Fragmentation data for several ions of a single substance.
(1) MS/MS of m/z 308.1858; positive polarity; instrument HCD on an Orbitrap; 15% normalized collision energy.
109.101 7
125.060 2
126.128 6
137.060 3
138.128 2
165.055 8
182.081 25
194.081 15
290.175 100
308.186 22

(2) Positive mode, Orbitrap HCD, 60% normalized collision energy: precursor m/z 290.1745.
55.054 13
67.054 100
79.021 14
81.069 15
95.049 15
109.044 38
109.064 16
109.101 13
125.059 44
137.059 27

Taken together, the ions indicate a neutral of 307.1785 from 308.1858 as [M+H]+, 307.1778 from 290.1745 as [M+H-H2O]+.
{"formula": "C17H25NO4", "fragments": "from the [M+H]+ precursor, 290.175 C17H24NO3+; 194.081 C10H12NO3+; 182.081 C9H12NO3+; 165.055 C9H9O3+; 109.101 C8H13+", "smiles": "COc1cccc(OCC(=O)NCC(O)C2CCCCC2)c1"}
